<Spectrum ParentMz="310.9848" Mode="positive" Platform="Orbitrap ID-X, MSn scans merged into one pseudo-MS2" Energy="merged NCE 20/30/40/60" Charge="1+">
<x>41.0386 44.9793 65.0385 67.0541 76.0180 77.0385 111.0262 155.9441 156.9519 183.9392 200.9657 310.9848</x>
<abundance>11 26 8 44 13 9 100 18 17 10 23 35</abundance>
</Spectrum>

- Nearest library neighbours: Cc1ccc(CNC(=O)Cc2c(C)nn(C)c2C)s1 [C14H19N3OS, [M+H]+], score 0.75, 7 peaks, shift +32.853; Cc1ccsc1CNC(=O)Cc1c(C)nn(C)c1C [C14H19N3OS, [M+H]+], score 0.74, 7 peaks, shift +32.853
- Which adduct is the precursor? [M+H]+
- What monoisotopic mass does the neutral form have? 309.9775
- Write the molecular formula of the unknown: C12H11BrN2OS
- Proposed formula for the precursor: C12H12BrN2OS+
- Structure, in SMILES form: O=C(NCCc1cccs1)c1cncc(Br)c1
- Compound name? 5-bromo-N-[2-(2-thienyl)ethyl]nicotinamide
